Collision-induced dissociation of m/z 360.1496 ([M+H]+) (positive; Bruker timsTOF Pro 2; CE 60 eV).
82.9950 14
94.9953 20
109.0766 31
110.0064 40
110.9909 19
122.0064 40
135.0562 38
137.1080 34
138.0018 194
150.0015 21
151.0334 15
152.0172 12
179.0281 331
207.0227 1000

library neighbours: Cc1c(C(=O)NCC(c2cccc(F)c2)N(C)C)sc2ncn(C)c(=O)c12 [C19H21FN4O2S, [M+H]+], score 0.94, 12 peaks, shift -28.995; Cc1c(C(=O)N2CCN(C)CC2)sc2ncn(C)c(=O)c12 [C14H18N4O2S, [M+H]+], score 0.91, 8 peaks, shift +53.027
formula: C17H21N5O2S
fragments: 179.0281 C8H7N2OS+, 137.1080 C8H13N2+, 109.0766 C6H9N2+
smiles: Cc1cc(C)n(CCCNC(=O)c2sc3ncn(C)c(=O)c3c2C)n1
